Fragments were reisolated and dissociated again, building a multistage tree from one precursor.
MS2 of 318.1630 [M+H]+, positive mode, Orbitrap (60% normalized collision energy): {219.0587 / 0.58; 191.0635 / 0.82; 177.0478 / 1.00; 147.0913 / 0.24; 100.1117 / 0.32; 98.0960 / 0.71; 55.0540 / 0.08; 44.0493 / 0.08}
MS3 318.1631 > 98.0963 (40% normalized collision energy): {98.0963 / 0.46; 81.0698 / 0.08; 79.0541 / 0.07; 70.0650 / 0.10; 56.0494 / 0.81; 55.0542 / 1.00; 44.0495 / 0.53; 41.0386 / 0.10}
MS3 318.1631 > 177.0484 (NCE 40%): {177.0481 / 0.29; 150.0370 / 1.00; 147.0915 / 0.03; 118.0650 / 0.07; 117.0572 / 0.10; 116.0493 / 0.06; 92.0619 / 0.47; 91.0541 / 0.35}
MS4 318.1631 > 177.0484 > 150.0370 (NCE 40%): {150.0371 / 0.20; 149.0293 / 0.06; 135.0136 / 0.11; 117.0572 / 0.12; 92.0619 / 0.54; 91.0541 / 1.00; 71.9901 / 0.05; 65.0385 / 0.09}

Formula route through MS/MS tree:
C17H24N3OS+ -(C11H12N2OS)-> C6H12N+
C17H24N3OS+ -(C8H15NO)-> C9H9N2S+ -(CHN)-> C8H8NS+
formula: C17H23N3OS
smiles: Cc1cc2nc(SCC(=O)N3CCCCCC3)[nH]c2cc1C
name: 2-(1-azepanyl)-2-oxoethyl 5,6-dimethyl-1H-benzimidazol-2-yl sulfide
